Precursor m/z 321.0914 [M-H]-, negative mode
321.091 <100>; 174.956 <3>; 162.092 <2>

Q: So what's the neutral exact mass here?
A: 322.0987
Q: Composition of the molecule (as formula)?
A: C15H18N2O4S
Q: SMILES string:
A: CCCC(=O)Nc1ccc(S(=O)(=O)NCc2ccco2)cc1
Q: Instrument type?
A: Orbitrap ID-X
Q: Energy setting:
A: NCE 20%
